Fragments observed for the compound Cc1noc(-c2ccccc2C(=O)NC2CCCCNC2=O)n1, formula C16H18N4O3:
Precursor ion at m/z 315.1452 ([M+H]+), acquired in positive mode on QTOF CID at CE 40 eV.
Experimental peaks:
| m/z | rel. int. | ion |
|---|---|---|
| 90.035 | 5 | C6H4N+ |
| 102.035 | 15 | C7H4N+ |
| 130.030 | 98 | C8H4NO+ |
| 131.061 | 7 | C8H7N2+ |
| 159.057 | 3 | C9H7N2O+ |
| 187.051 | 100 | C10H7N2O2+ |
